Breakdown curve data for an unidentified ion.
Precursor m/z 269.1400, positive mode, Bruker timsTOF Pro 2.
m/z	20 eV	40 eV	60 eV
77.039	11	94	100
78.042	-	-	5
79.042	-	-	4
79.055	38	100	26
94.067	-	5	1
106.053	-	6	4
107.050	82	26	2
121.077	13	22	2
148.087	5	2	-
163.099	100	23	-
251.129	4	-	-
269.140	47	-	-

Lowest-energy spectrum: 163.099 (C8H11N4+) on top. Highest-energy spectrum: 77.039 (C6H5+) on top.
- Adduct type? [M+H-NH3]+
- Interpreted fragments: 163.099 C8H11N4+; 121.077 C7H9N2+; 79.055 C6H7+; 77.039 C6H5+
- Molecular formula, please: C15H19N5O
- Can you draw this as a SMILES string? CN(C)c1ccc(-c2noc(C3CC(N)C4CC34)n2)nc1
